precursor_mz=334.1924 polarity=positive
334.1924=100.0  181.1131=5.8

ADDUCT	[M+H]+
CANDIDATE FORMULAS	C18H24FN3O2 (-0.4 ppm), C19H28NO2P (-1.9 ppm), C13H27F4N3S (-3.2 ppm), C13H24F5N3O (+3.5 ppm); 15 CHNOPSFCl formulas within 5 ppm
FORMULA	C18H24FN3O2
FRAGMENTS	181.1131 C10H14FN2+
GROUPS	imide; tertiary amine; aniline nitrogen; benzene ring; piperazine; aryl fluoride
SMILES	CC(C)CN1C(=O)CC(N2CCN(c3ccc(F)cc3)CC2)C1=O
INSTRUMENT	Orbitrap ID-X
COLLISION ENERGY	NCE 20
